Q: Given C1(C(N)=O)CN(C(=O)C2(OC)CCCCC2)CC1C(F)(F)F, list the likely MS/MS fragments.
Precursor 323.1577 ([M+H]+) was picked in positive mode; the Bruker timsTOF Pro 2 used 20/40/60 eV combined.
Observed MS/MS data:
M/Z|I(rel) %
77.039|4
79.055|19
81.070|66
109.065|52
113.096|100
138.053|5
166.048|14
183.074|24
209.053|3
291.132|27
323.158|2
Collision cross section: 167.0
